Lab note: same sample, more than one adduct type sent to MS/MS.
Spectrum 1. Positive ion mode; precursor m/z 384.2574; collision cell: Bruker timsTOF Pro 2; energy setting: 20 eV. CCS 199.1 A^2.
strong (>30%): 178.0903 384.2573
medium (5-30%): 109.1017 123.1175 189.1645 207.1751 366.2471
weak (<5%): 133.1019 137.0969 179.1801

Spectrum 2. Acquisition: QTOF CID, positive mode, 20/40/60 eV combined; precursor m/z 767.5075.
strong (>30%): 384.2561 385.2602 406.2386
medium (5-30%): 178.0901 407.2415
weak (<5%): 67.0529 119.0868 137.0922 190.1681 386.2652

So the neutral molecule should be 383.2501 from 384.2574 as [M+H]+, 383.2501 from 767.5075 as [2M+H]+.
Formula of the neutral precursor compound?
C21H37NO3S
Give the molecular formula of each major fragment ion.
from the [2M+H]+ precursor, 384.2561 C21H38NO3S+, 178.0901 C7H16NO2S+
Assigned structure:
CCC(C)(C)C1CCC2(CC1)CC2C(=O)N1CCC(S(=O)(=O)CC)CC1
